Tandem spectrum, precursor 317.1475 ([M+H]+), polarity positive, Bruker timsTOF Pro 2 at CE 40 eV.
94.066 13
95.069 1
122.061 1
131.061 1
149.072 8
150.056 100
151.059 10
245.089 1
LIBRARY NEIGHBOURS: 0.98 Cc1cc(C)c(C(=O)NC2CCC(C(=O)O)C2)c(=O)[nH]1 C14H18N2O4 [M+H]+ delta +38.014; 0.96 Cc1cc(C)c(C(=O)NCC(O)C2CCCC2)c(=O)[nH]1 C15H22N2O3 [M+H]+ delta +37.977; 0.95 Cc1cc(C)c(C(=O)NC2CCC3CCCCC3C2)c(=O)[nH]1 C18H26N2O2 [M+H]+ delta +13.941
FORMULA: C15H19F3N2O2
FRAGMENTS: 150.056 C8H8NO2+, 94.066 C6H8N+
SMILES: Cc1cc(C)c(C(=O)N(CCC(F)(F)F)CC2CC2)c(=O)[nH]1
NAME: N-(cyclopropylmethyl)-4,6-dimethyl-2-oxo-N-(3,3,3-trifluoropropyl)-1,2-dihydropyridine-3-carboxamide
